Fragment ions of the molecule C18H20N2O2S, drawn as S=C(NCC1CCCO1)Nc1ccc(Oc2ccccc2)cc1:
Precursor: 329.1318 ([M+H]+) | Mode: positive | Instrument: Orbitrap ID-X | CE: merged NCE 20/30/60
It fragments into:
43.0176	92
56.0492	39
57.0696	96
67.0538	173
84.0803	47
85.0643	374
93.0569	39
102.0909	999
135.0133	76
186.0910	57
228.0476	51
329.1315	367
